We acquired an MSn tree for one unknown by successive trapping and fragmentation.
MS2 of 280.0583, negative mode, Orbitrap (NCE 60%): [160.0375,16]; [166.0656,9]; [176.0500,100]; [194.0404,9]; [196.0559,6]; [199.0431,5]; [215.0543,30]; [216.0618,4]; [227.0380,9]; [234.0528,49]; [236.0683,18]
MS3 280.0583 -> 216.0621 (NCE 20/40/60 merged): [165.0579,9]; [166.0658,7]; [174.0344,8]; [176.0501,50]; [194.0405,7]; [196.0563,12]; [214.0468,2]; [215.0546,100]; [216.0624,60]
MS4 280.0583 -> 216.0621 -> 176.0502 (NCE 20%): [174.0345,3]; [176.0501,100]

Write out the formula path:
C14H9F3NO2- -(CHFO2)-> C13H8F2N- -(F2H2)-> C13H6N-
Question: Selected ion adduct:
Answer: [M-H]-
Question: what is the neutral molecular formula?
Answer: C14H10F3NO2
Question: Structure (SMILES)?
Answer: c1ccc(C(=O)O)c(Nc2cccc(C(F)(F)F)c2)c1
Question: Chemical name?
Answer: flufenamic acid
